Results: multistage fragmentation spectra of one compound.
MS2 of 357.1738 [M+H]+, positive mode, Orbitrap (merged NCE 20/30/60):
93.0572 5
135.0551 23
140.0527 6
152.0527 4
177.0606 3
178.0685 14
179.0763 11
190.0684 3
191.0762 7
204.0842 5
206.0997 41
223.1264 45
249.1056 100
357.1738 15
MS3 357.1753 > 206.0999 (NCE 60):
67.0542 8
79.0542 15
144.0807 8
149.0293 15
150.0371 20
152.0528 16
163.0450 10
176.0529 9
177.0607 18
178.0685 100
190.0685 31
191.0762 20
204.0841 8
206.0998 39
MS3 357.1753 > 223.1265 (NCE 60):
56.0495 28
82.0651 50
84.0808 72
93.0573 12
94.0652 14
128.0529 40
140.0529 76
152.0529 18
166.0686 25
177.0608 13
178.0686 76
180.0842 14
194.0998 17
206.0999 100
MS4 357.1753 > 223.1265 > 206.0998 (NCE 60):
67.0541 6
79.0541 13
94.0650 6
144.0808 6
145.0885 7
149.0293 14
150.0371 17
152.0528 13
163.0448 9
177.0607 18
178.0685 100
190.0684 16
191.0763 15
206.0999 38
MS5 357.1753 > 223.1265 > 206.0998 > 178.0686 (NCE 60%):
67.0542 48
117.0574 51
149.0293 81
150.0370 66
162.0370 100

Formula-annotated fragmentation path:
C19H25N4OS+ -(C7H9N3O)-> C12H16NS+
C19H25N4OS+ -(C7H6N2O)-> C12H19N2S+ -(H3N)-> C12H16NS+ -(C2H4)-> C10H12NS+
FORMULA: C19H24N4OS
SMILES: O=C(NCc1ccncc1)N1CCC(c2nc3c(s2)CCCC3)CC1
